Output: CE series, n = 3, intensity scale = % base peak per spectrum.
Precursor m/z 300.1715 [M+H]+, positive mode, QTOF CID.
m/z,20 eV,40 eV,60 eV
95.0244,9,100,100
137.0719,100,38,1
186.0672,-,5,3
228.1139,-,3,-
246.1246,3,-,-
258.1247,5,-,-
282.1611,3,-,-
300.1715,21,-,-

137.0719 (C7H9N2O+) rules the low-energy spectrum, and 95.0244 (C4H3N2O+) rules the high-energy one.
FORMULA: C17H21N3O2
SMILES: CC(C)n1ccc(C(=O)Nc2ccc(OCC3CC3)cc2)n1
